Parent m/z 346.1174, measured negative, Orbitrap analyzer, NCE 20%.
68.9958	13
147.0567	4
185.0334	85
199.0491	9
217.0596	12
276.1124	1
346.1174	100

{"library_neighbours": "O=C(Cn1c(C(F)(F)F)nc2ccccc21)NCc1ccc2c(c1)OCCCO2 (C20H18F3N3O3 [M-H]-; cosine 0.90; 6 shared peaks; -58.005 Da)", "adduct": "[M-H]-", "neutral_mass": "347.1245", "formula": "C18H16F3N3O", "precursor_ion": "C18H15F3N3O-", "smiles": "Cc1cc(C)cc(NC(=O)Cn2c(C(F)(F)F)nc3ccccc32)c1"}
